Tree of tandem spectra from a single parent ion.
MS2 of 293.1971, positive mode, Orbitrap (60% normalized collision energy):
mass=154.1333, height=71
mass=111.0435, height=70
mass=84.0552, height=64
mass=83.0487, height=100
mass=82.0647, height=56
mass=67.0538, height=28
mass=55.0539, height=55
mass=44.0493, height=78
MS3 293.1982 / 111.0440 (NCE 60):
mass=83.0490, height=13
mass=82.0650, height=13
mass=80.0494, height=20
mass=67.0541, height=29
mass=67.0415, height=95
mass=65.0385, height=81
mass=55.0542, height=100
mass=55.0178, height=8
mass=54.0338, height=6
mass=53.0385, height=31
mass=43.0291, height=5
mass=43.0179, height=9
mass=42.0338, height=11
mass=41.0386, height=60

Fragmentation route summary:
C15H25N4O2+, minus C9H18N4 gives C6H7O2+
- How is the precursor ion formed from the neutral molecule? [M+H]+
- Assigned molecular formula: C15H24N4O2
- Report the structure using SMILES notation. CC(C)CCn1ccc(NC(=O)C23CNCC2COC3)n1
